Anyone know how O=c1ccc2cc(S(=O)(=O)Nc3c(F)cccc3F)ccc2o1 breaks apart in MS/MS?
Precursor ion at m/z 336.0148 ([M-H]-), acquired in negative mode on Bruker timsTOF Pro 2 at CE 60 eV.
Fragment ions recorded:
87.0109 29
88.0185 11 C6H2N-
107.0171 20
127.0242 10
128.0319 100 C6H4F2N-
145.0288 3 C9H5O2-
176.0507 5
195.0489 2
196.0558 3
223.0434 4
224.0507 4
251.0377 3
Collision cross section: 168.8
